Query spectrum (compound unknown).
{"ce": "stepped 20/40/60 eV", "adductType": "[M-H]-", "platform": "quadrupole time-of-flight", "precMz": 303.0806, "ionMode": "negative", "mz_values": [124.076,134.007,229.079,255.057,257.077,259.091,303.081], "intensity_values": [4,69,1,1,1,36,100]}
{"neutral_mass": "304.0882", "precursor_ion": "C15H15N2O3S-", "neutral_losses": "CO2 (carbon dioxide) to 259.091", "formula": "C15H16N2O3S", "smiles": "O=C(c1ccc2ncsc2c1)N1CCC(CC(=O)O)CC1"}
